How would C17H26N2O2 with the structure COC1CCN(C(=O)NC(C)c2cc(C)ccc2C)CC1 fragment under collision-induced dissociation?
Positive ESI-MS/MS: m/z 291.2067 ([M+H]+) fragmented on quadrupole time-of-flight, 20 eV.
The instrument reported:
strong (>30%): 116.1073 133.1016 142.0869
medium (5-30%): 84.0808 127.0865 159.1134 185.1288 291.2072
Collision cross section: 173.5
